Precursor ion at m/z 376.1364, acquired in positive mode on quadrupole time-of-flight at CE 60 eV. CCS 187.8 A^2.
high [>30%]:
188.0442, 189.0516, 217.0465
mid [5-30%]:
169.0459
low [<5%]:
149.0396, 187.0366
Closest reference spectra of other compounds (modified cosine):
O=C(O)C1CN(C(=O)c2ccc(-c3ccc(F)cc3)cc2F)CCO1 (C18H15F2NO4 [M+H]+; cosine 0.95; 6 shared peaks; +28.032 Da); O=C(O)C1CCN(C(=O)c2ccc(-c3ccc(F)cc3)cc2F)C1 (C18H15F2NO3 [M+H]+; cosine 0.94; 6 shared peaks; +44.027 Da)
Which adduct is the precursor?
[M+H]+
Best-fit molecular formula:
C20H19F2NO4
Report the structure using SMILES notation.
O=C(O)CN(C(=O)c1ccc(-c2ccc(F)cc2)cc1F)C1CCOCC1
